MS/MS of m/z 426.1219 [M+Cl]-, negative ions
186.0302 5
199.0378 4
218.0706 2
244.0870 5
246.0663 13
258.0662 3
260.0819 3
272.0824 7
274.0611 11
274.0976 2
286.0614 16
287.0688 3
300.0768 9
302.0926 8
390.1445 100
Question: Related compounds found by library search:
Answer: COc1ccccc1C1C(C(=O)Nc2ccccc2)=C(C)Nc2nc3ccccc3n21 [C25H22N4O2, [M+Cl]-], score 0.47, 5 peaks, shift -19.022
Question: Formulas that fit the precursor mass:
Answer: C10H21F4N9OS (-0.2 ppm), C22H21N3O4 (-1.8 ppm), C16H30N3O2PS2 (+2.0 ppm), C16H27Cl2N5O2 (-4.3 ppm), C13H30ClN3O6S (-4.8 ppm); 54 CHNOPSFCl formulas within 5 ppm
Question: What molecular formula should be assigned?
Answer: C22H21N3O4
Question: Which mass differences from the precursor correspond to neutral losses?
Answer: ClH (hydrogen chloride) to 390.1445
Question: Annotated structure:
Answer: C#Cc1cccc(Nc2ncnc3cc4c(cc23)OCCOCCOCCO4)c1
Question: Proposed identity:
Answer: Icotinib
Question: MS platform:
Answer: Orbitrap ID-X
Question: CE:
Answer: NCE 15/20/60 merged
